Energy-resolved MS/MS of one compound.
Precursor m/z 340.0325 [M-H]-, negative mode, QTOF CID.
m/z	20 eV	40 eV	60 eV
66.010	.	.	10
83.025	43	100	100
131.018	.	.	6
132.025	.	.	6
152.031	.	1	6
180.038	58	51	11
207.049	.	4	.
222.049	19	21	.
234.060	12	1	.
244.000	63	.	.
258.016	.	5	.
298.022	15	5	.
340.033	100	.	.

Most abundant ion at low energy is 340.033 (C12H8F2N5O3S-); at high energy it is 83.025 (C3H3N2O-).
1. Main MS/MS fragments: 298.022 C10H6F2N5O2S-; 244.000 C8H4F2N3O2S-; 180.038 C8H4F2N3-; 83.025 C3H3N2O-
2. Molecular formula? C12H9F2N5O3S
3. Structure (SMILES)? Cc1nc(CS(=O)(=O)c2nc(-c3cc(F)cc(F)c3)n[nH]2)no1
